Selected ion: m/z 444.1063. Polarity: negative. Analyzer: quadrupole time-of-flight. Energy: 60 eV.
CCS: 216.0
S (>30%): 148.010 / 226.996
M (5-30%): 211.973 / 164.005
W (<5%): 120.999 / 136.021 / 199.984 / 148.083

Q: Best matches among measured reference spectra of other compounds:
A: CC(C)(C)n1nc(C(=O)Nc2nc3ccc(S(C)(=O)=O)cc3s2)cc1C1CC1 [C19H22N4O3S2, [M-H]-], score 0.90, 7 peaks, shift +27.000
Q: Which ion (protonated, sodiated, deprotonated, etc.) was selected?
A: [M-H]-
Q: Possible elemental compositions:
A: C21H23N3O4S2 (+1.3 ppm), C17H23N3O9S (-4.3 ppm), C15H23ClF3N5O3S (-5.9 ppm), C14H23ClF2N5O5P (+9.5 ppm); 268 CHNOPSFCl formulas within 10 ppm
Q: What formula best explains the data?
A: C21H23N3O4S2
Q: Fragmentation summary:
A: 226.996 C8H7N2O2S2-, 211.973 C7H4N2O2S2-, 148.010 C7H4N2S-
Q: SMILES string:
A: Cc1cccc(C(=O)NC(C(=O)Nc2nc3ccc(S(C)(=O)=O)cc3s2)C(C)C)c1
Q: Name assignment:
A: (2S)-N-(6-methanesulfonyl-1,3-benzothiazol-2-yl)-3-methyl-2-[(3-methylphenyl)formamido]butanamide
